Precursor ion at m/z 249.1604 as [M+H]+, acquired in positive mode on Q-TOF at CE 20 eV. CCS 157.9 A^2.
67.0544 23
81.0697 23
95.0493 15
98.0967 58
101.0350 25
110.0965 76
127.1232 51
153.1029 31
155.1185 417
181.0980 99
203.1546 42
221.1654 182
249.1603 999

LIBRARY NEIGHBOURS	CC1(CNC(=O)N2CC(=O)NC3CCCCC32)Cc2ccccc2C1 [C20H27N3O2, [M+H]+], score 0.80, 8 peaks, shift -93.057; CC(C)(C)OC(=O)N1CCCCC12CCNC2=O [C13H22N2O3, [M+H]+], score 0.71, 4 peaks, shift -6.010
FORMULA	C14H20N2O2
PRECURSOR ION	C14H21N2O2+
FRAGMENTS	221.1654 C13H21N2O+, 203.1546 C13H19N2+, 181.0980 C9H13N2O2+, 155.1185 C8H15N2O+, 153.1029 C8H13N2O+, 127.1232 C7H15N2+, 110.0965 C7H12N+, 98.0967 C6H12N+
RDBE	6
SMILES	O=C1CN(C(=O)C2CC=CC2)C2CCCCC2N1
NAME	4-(cyclopent-3-ene-1-carbonyl)-decahydroquinoxalin-2-one
